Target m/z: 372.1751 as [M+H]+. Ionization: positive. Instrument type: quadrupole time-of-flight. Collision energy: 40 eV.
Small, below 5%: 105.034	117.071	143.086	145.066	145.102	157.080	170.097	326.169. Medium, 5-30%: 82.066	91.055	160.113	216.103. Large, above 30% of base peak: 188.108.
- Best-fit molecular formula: C20H25N3O2S
- Any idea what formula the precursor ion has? C20H26N3O2S+
- Annotated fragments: 216.103 C13H14NO2+; 188.108 C12H14NO+; 160.113 C11H14N+
- Functional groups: amide; lactam; benzene ring; thiazole
- Annotation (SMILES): CC(C)(C)c1cnc(NC(=O)C(c2ccccc2)N2CCCCC2=O)s1
